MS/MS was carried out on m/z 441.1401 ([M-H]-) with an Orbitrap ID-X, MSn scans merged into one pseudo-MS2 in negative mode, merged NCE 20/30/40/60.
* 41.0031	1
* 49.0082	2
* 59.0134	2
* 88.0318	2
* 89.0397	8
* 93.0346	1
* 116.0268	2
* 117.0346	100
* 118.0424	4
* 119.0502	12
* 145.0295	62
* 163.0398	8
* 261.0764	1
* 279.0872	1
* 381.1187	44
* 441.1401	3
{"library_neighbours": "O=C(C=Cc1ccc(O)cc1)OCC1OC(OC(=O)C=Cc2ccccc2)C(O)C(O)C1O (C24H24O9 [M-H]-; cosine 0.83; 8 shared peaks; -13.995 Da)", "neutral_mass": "442.1475", "candidate_formulas": "C20H26O11 (-0.3 ppm), C25H28ClO3P (+2.1 ppm), C17H26F4N4OS2 (-2.4 ppm), C24H24ClFN2O3 (+3.2 ppm), C17H18F4N8O2 (-3.4 ppm); 120 CHNOPSFCl formulas within 5 ppm", "formula": "C20H26O11", "fragments": "381.1187 C18H21O9-; 163.0398 C9H7O3-; 145.0295 C9H5O2-; 119.0502 C8H7O-; 118.0424 C8H6O-; 117.0346 C8H5O-; 89.0397 C7H5-", "class": "Glycerolipids", "np_class": "Shikimates and Phenylpropanoids / Phenylpropanoids (C6-C3)", "smiles": "CC(=O)OCC(COC(=O)C=Cc1ccc(O)cc1)OC1OC(CO)C(O)C(O)C1O", "name": "Regaloside B", "reported_from": "Lilium regale, Lilium mackliniae, Lilium brownii and 1 more"}
